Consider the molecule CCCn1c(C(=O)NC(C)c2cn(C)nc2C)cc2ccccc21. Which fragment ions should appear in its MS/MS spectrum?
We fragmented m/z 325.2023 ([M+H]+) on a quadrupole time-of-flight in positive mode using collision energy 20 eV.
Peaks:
97.076 / 0.057 C5H9N2+
123.092 / 1.000 C7H11N2+
160.113 / 0.025 C11H14N+
186.092 / 0.163 C12H12NO+
325.203 / 0.909 C19H25N4O+
